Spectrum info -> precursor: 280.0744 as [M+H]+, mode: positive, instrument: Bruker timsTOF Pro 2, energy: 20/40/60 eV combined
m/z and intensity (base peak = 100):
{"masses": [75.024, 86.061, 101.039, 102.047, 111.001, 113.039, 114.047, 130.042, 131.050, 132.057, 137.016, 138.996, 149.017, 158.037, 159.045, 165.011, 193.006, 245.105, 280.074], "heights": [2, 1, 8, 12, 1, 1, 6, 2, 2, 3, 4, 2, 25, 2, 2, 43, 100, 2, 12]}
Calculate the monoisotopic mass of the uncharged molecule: 279.0662
Composition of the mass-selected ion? C14H15ClNO3+
Top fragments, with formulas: 193.006 C10H6ClO2+; 165.011 C9H6ClO+; 149.017 C9H6Cl+
What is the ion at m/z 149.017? C9H6Cl+
Losses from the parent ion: C4H9NO (morpholine) to 193.006
Composition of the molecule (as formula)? C14H14ClNO3
Index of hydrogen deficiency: 8
Which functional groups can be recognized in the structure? amide; benzene ring; morpholine; aryl chloride
Structure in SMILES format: O=C(C1=Cc2cc(Cl)ccc2OC1)N1CCOCC1
